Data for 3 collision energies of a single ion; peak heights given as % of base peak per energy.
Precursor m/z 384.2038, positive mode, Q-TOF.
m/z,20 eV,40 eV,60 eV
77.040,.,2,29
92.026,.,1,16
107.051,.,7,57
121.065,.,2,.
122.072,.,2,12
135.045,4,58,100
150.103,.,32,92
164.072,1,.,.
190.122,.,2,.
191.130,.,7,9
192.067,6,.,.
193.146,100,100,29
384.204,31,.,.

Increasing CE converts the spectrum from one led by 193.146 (C10H17N4+) to one led by 135.045 (C8H7O2+).
{"adduct": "[M+H]+", "fragments": "193.146 C10H17N4+, 150.103 C8H12N3+, 135.045 C8H7O2+, 122.072 C6H8N3+, 107.051 C7H7O+, 77.040 C6H5+", "formula": "C20H25N5O3", "smiles": "COc1cccc(C(=O)NCC(=O)N2CCN(c3cc(C4CC4)n[nH]3)CC2)c1", "name": "N-{2-[4-(3-cyclopropyl-1H-pyrazol-5-yl)piperazin-1-yl]-2-oxoethyl}-3-methoxybenzamide"}
